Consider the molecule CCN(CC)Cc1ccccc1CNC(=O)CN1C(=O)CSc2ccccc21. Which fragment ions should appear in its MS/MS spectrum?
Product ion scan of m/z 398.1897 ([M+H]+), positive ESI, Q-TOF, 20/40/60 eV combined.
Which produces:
#mz	Abund	annotation
93.0702	7	C7H9+
105.0701	4	C8H9+
109.0110	3	C6H5S+
117.0577	25	C8H7N+
120.0811	13	C8H10N+
121.0652	3
150.0376	100	C8H8NS+
152.0340	5
178.0327	36	C9H8NOS+
206.0273	12	C10H8NO2S+
325.0998	4	C18H17N2O2S+
398.1906	86	C22H28N3O2S+
Collision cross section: 189.6
